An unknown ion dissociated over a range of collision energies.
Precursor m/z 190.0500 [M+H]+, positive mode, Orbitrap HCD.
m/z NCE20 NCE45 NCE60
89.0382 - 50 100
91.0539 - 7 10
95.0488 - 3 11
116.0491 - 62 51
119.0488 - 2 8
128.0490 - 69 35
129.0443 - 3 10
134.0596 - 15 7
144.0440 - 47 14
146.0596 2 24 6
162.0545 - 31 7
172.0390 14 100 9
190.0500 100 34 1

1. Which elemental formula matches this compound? C10H7NO3
2. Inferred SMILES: O=C(O)c1c[nH]c(=O)c2ccccc12
